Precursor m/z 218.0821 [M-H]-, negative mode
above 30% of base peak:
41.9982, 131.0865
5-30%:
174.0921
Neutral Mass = 219.0895
Formula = C12H13NO3
Fragments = 174.0921 C11H12NO-, 131.0865 C10H11-, 41.9982 CNO-
Neutral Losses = CO2 (carbon dioxide) to 174.0921
Groups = carboxylic acid, lactam, benzene ring
Smiles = O=C1CCC(C(=O)O)(c2ccccc2)CN1
Instrument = Orbitrap ID-X
Collision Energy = merged NCE 15/20/60
